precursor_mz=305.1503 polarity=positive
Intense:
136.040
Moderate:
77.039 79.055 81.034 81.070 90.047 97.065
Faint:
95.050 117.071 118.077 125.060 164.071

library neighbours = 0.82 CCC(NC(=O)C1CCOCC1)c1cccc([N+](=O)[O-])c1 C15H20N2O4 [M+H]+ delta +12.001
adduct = [M+H]+
neutral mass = 304.1423
formula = C16H20N2O4
diagnostic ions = 77.039 = phenyl
smiles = CCC(NC(=O)C1CC2CCC1O2)c1cccc([N+](=O)[O-])c1
instrument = Bruker timsTOF Pro 2
collision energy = 40 eV
ccs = 174.8
